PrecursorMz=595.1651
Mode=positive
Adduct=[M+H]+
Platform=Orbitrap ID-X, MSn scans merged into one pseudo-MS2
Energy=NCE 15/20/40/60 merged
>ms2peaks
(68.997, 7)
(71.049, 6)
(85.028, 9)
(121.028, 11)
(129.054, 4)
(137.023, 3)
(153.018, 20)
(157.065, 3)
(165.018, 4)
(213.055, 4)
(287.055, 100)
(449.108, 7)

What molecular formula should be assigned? C27H30O15
Origin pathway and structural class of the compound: Shikimates and Phenylpropanoids; Flavonoids; Flavonols
Compound: Kaempferol-3-glucorhamnoside
Annotation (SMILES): CC1OC(OC2C(Oc3c(-c4ccc(O)cc4)oc4cc(O)cc(O)c4c3=O)OC(CO)C(O)C2O)C(O)C(O)C1O
Has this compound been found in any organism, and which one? Ginkgo biloba, Clitoria ternatea, Allium ursinum and others
